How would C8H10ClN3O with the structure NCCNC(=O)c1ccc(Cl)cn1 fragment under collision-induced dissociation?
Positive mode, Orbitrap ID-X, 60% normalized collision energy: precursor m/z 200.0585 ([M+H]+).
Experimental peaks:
> 44.0494 [93]
> 45.0334 [321]
> 76.0180 [21]
> 111.9949 [62]
> 130.0055 [999]
> 139.0059 [729]
> 183.0326 [24]
